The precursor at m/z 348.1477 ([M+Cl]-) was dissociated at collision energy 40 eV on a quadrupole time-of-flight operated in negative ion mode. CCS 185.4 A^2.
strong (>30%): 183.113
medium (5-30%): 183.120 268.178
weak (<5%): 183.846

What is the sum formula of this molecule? C18H23N3O2. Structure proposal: O=C(O)C1(CN2CCN(Cc3cc4ccccc4[nH]3)CC2)CC1. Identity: 1-({4-[(1H-indol-2-yl)methyl]piperazin-1-yl}methyl)cyclopropane-1-carboxylic acid.
